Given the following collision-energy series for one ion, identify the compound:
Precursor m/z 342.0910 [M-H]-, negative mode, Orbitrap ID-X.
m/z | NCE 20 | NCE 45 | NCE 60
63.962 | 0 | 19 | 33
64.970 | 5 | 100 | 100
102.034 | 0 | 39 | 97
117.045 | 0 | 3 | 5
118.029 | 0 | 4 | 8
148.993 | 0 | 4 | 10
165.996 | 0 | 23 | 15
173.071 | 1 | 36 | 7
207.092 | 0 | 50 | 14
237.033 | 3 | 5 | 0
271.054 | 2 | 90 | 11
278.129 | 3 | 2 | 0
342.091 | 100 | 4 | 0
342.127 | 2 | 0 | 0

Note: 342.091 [C17H16N3O3S-] is the top peak at low CE, replaced by 64.970 [HO2S-] once the energy is high.
1. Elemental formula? C17H17N3O3S
2. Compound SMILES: O=S(=O)(NCc1ccccc1)c1cccc(-c2nnc(CC)o2)c1
3. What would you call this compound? N-benzyl-3-(5-ethyl-1,3,4-oxadiazol-2-yl)benzene-1-sulfonamide
